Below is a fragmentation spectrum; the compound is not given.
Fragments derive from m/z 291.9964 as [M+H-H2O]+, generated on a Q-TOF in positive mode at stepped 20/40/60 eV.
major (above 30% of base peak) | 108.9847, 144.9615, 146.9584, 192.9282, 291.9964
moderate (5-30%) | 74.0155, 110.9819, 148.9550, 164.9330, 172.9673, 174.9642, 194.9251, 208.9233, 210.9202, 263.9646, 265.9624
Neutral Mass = 308.9993
Precursor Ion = C11H12Cl2NO2S+
Fragments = 263.9646 C9H8Cl2NO2S+; 208.9233 C6H3Cl2O2S+; 192.9282 C6H3Cl2OS+; 164.9330 C5H3Cl2S+; 144.9615 C6H3Cl2+; 108.9847 C6H2Cl+; 74.0155 C6H2+
Neutral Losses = C2H4 (ethylene) to 263.9646
Formula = C11H13Cl2NO3S
Rdbe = 5
Groups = alcohol; sulfonamide; benzene ring; aryl chloride
Smiles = CN(C1(CO)CC1)S(=O)(=O)c1cc(Cl)cc(Cl)c1
